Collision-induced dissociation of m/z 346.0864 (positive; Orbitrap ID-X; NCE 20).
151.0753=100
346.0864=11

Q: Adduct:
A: [M+H]+
Q: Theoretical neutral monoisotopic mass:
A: 345.0783
Q: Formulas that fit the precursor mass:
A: C9H21ClN5O3PS (0.0 ppm), C10H21Cl2N5O2S (-0.5 ppm), C10H14F3N3O7 (+2.1 ppm), C19H14F3NS (-2.3 ppm), C16H15N3O4S (+2.3 ppm); 46 CHNOPSFCl formulas within 5 ppm
Q: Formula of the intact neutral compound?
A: C16H15N3O4S
Q: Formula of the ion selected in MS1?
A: C16H16N3O4S+
Q: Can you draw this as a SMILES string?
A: COc1ccc(CNc2ncnc3c(C(=O)O)csc23)c(OC)c1
